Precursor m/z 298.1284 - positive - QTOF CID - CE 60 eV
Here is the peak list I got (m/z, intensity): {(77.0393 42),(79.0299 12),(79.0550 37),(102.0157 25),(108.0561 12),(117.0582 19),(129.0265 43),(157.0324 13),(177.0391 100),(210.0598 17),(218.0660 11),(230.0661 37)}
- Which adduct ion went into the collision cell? [M+H]+
- Ion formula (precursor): C13H15F3N5+
- Peak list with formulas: 230.0661 C8H7F3N5+; 218.0660 C7H7F3N5+; 210.0598 C8H6F2N5+; 79.0550 C6H7+; 77.0393 C6H5+
- State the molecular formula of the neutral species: C13H14F3N5
- Predicted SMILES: Cc1cc(N2CCCC3CC32)n2nc(C(F)(F)F)nc2n1
